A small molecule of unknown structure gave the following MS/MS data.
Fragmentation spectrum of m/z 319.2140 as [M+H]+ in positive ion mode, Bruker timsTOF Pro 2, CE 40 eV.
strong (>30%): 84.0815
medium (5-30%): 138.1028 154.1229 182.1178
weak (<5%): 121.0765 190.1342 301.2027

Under [M+H]+, neutral M equals 319.2140 - 1.0073 = 318.2067 Da.
Candidates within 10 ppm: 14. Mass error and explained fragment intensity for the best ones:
C10H26N10S +1.5 ppm, 98%
C15H31N2O3P -1.6 ppm, 97%
C17H26N4O2 +3.6 ppm, 100%
C10H23FN10O +8.5 ppm, 100%
Tie-break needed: C17H26N4O2 = C10H23FN10O on fragment coverage. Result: C17H26N4O2 (+3.6 ppm, RDBE 7).
The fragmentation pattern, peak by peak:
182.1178 C10H16NO2+, loss of C7H11N3
154.1229 C9H16NO+, loss of C8H11N3O
138.1028 C7H12N3+, loss of C10H15NO2
121.0765 C7H9N2+, loss of C10H18N2O2
84.0815 C5H10N+, loss of C12H17N3O2; tetrahydropyridinium (piperidine type)
Candidate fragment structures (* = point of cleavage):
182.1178 *C(=O)C1CCCCN1C(=O)CCC
154.1229 *C1CCCCN1C(=O)CCC
138.1028 *Nc1cccc(N(C)C)n1
121.0765 *c1cccc(N(C)C)n1
The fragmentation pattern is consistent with CCCC(=O)N1CCCCC1C(=O)Nc1cccc(N(C)C)n1, formula C17H26N4O2.
